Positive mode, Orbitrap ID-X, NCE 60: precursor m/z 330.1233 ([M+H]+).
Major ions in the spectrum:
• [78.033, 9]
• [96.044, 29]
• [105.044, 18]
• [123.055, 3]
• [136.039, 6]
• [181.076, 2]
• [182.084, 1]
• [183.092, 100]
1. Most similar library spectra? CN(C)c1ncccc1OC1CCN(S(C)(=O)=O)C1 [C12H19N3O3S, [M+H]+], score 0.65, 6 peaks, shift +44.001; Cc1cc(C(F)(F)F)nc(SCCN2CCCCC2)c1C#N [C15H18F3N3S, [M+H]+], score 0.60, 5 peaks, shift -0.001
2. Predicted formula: C20H15N3O2
3. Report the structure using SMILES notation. c1ccc2nc(-c3ccccc3)c(Nc3ccc4c(c3)OCO4)n2c1
